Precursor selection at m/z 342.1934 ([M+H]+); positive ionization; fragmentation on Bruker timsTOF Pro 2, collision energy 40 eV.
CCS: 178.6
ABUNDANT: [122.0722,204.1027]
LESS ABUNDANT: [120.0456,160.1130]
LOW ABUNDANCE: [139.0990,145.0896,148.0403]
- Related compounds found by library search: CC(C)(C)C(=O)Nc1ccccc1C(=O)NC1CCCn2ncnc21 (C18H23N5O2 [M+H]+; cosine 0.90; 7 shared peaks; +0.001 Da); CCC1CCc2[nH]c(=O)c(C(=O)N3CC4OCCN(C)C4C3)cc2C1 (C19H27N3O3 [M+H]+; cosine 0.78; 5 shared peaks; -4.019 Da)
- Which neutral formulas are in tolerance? C13H26F3N5S (+0.1 ppm), C18H23N5O2 (+2.8 ppm), C15H27ClF3N3 (+4.6 ppm), C13H21F2N9 (-7.8 ppm); 32 CHNOPSFCl formulas within 10 ppm
- So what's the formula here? C18H23N5O2
- Interpreted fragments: 204.1027 C12H14NO2+, 160.1130 C11H14N+, 122.0722 C6H8N3+
- What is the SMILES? CC(C)(C)C(=O)Nc1ccccc1C(=O)NCCNc1ncccn1
